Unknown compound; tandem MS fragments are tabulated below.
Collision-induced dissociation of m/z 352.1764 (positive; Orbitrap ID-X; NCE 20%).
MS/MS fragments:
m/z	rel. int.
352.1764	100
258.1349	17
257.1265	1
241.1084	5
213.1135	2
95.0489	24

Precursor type [M+H]+; M(neutral) = 352.1764 - 1.0073 = 351.1691 Da.
5 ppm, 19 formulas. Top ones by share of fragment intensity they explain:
C15H26FNO7 -0.6 ppm, 100%
C11H25N7O4S +0.7 ppm, 100%
C19H21N5O2 -1.1 ppm, 100%
Parsimony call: C19H21N5O2 (-1.1 ppm, RDBE 12) beats C15H26FNO7, which covers the fragments equally but needs more heteroatom kinds.
Main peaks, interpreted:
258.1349 C13H16N5O+, loss of C6H6O
241.1084 C13H13N4O+, loss of C6H9NO
95.0489 C6H7O+, loss of C13H15N5O
Interpreted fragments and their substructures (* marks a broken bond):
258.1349 *NC(=O)C1CCN(c2cnc3nccnc3c2)CC1
241.1084 *C(=O)C1CCN(c2cnc3nccnc3c2)CC1
95.0489 *Cc1ccc(C)o1
Annotated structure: N-[(5-METHYLFURAN-2-YL)METHYL]-1-{PYRIDO[2,3-B]PYRAZIN-7-YL}PIPERIDINE-4-CARBOXAMIDE (C19H21N5O2), Cc1ccc(CNC(=O)C2CCN(c3cnc4nccnc4c3)CC2)o1
Isomers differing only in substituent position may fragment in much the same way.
